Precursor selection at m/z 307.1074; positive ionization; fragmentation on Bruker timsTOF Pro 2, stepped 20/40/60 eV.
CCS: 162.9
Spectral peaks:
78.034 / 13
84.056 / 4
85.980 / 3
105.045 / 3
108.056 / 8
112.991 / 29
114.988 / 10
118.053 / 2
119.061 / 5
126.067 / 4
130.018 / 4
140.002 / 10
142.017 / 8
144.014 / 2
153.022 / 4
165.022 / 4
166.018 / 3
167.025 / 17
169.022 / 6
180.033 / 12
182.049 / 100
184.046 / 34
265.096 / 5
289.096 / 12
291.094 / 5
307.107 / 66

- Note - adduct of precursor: [M+H]+
- Which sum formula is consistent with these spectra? C13H15ClN6O
- Structure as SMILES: CC(=O)Nc1ccn(C2CCN(c3ncc(Cl)cn3)C2)n1
